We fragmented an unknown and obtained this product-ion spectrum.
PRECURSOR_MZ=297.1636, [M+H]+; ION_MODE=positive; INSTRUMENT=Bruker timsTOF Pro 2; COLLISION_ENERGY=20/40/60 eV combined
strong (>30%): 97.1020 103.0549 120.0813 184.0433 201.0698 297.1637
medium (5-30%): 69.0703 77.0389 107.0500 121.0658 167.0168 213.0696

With [M+H]+ as the ion type, we get M = 297.1636 - 1.0073 = 296.1563.
Exam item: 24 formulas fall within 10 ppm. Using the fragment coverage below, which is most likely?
C13H18F2N6 +0.8 ppm, 95%
C15H24N2O2S +1.6 ppm, 100%
C10H25ClN6S +4.5 ppm, 80%
C15H24N2O2S (+1.6 ppm, RDBE 5) gives the best fit to the product ions.
The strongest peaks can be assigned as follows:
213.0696 C9H13N2O2S+, loss of C6H12
201.0698 C8H13N2O2S+, loss of C7H12
184.0433 C8H10NO2S+, loss of C7H15N
167.0168 C8H7O2S+, loss of C7H18N2
120.0813 C8H10N+, loss of C7H15NO2S
103.0549 C8H7+, loss of C7H18N2O2S
97.1020 C7H13+, loss of C8H12N2O2S
77.0389 C6H5+, loss of C9H20N2O2S; phenyl
69.0703 C5H9+, loss of C10H16N2O2S
Give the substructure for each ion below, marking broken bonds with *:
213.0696 *C(*)NCCc1ccc(S(N)(=O)=O)cc1
201.0698 *NCCc1ccc(S(N)(=O)=O)cc1
184.0433 *CCc1ccc(S(N)(=O)=O)cc1
167.0168 *CCc1ccc(S(*)(=O)=O)cc1
Identified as 4-{2-[(1-cyclopropyl-2-methylpropyl)amino]ethyl}benzene-1-sulfonamide (C15H24N2O2S); SMILES: CC(C)C(NCCc1ccc(S(N)(=O)=O)cc1)C1CC1
